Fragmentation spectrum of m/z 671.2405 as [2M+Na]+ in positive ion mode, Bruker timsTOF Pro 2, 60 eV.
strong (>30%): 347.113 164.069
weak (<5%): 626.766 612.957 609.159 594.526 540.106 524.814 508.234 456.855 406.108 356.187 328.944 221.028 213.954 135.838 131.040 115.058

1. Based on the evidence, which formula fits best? C16H21ClN2O3
2. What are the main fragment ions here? 347.113 C16H21ClN2NaO3+, 164.069 C7H11NNaO2+
3. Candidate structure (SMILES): CC(=O)N1CCCC(O)(C(=O)N(C)Cc2ccccc2Cl)C1
